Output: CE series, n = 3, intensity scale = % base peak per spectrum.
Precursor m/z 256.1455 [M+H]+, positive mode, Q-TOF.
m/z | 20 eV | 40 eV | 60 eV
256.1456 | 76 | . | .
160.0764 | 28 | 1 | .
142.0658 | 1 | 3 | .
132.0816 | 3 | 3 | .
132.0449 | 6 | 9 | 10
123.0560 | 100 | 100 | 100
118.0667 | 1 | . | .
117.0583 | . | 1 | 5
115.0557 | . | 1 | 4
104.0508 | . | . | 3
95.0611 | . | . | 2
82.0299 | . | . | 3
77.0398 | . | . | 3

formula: C15H17N3O
smiles: Cc1c(C(=O)N2CCCc3ccccc32)cnn1C
